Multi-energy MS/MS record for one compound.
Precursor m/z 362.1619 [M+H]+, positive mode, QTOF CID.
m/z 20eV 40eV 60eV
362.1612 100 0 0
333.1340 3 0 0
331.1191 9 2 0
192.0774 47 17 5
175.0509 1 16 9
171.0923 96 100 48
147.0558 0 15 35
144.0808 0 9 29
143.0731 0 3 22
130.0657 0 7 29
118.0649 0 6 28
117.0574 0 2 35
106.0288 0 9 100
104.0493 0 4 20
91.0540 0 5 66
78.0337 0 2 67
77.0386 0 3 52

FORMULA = C20H19N5O2
SMILES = Cc1cc(C(=O)NCCc2ccn(-c3ccccc3)n2)c2c(C)noc2n1
